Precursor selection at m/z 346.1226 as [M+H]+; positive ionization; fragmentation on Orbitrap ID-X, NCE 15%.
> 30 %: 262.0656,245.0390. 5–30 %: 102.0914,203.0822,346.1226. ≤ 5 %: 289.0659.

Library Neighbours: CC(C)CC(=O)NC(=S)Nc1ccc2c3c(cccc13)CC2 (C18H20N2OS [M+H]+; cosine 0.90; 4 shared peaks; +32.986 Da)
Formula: C17H19N3O3S
Fragments: 262.0656 C12H12N3O2S+, 245.0390 C12H9N2O2S+, 203.0822 C11H11N2O2+, 102.0914 C5H12NO+
Rdbe: 10
Smiles: CCCCC(=O)NC(=S)Nc1cccc(NC(=O)c2ccco2)c1
